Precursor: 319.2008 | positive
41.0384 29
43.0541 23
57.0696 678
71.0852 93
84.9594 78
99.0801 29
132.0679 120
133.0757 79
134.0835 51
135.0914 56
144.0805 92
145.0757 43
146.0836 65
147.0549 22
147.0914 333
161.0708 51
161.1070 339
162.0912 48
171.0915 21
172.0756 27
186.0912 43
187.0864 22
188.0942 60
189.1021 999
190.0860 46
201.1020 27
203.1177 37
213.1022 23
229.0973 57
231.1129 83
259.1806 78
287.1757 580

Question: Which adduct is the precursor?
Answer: [M+H]+
Question: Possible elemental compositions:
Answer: C11H23FN8O2 (+2.3 ppm), C18H26N2O3 (-2.6 ppm), C11H26N8OS (-4.7 ppm); 9 CHNOPSFCl formulas within 5 ppm
Question: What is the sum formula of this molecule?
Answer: C18H26N2O3
Question: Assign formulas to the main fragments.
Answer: 287.1757 C17H23N2O2+, 189.1021 C11H13N2O+, 161.1070 C10H13N2+, 147.0914 C9H11N2+, 144.0805 C10H10N+, 132.0679 C8H8N2+, 71.0852 C5H11+, 57.0696 C4H9+
Question: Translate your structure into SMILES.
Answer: COCCN1C(=O)CCc2cc(NC(=O)CC(C)(C)C)ccc21
Question: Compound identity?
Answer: N-[1-(2-METHOXYETHYL)-2-OXO-1,2,3,4-TETRAHYDROQUINOLIN-6-YL]-3,3-DIMETHYLBUTANAMIDE
Question: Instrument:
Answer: Orbitrap ID-X
Question: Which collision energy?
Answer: NCE 60%
